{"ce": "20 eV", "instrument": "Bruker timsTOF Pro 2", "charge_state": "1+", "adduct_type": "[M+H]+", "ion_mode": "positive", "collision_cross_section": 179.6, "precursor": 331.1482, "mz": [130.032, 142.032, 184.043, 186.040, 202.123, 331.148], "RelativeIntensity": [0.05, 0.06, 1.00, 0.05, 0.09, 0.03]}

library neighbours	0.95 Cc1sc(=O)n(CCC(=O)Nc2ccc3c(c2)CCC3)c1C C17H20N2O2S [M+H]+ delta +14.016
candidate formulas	C10H24ClFN6OS (+1.3 ppm), C18H22N2O2S (+2.2 ppm), C17H27ClO2S (-3.3 ppm), C11H23FN2O8 (-8.8 ppm); 59 CHNOPSFCl formulas within 10 ppm
formula	C18H22N2O2S
fragments	202.123 C13H16NO+; 184.043 C8H10NO2S+; 142.032 C6H8NOS+; 130.032 C5H8NOS+
groups	amide; benzene ring; thiazole
name	N-(cyclopropylmethyl)-3-(4,5-dimethyl-2-oxo-2,3-dihydro-1,3-thiazol-3-yl)-N-phenylpropanamide
smiles	Cc1sc(=O)n(CCC(=O)N(CC2CC2)c2ccccc2)c1C
